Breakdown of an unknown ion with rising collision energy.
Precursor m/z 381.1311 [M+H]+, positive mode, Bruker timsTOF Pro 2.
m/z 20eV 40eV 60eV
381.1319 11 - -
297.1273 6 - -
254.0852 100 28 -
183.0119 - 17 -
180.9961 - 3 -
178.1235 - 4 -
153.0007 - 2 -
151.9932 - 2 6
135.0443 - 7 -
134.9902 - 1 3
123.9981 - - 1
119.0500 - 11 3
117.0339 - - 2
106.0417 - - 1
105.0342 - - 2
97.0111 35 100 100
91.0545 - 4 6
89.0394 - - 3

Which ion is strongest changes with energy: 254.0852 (C12H16NO3S+) at the low end, 97.0111 (C5H5S+) at the high end.
Question: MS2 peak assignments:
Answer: 254.0852 C12H16NO3S+, 183.0119 C8H7O3S+, 119.0500 C8H7O+, 97.0111 C5H5S+
Question: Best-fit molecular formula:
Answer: C18H24N2O3S2
Question: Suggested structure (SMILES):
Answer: CCN(CC)S(=O)(=O)c1cc(C(=O)N(C)Cc2cccs2)ccc1C
